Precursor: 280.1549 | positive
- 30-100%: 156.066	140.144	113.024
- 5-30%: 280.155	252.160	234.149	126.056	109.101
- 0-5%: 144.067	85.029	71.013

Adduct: [M+H-NH3]+
Neutral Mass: 296.1736
Candidate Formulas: C15H24N2O4 (+1.9 ppm), C9H25N6O3P (+5.4 ppm), C13H21FN6O (-6.5 ppm), C8H21FN8O3 (+7.1 ppm), C12H28N2O4S (-9.5 ppm); 20 CHNOPSFCl formulas within 10 ppm
Formula: C15H24N2O4
Groups: carboxylic acid; amide
Smiles: NC(=O)CN(CCC1CCCCC1)C(=O)C1CC1C(=O)O
Instrument: Bruker timsTOF Pro 2
Collision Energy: 20/40/60 eV combined
Ccs: 176.2
